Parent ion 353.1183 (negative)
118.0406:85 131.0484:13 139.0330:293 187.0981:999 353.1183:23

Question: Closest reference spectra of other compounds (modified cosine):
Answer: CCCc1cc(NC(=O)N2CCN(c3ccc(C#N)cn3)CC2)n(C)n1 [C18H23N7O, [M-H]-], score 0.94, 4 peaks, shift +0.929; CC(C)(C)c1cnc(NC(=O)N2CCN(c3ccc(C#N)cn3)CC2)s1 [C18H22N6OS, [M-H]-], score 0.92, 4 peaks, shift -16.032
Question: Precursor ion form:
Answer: [M-H]-
Question: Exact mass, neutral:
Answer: 354.1263
Question: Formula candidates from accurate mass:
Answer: C16H22N2O5S (+1.8 ppm), C17H18N6OS (-2.0 ppm), C18H24Cl2N2O (-2.8 ppm), C19H18F4O2 (+3.6 ppm), C10H23N6O4PS (+4.7 ppm); 44 CHNOPSFCl formulas within 5 ppm
Question: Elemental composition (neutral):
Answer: C17H18N6OS
Question: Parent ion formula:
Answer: C17H17N6OS-
Question: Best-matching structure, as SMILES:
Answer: N#Cc1ccc(N2CCN(C(=O)Nc3nc(C4CC4)cs3)CC2)nc1
Question: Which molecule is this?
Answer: 4-(5-cyanopyridin-2-yl)-N-(4-cyclopropyl-1,3-thiazol-2-yl)piperazine-1-carboxamide
Question: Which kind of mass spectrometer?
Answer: Orbitrap ID-X
Question: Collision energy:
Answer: NCE 30
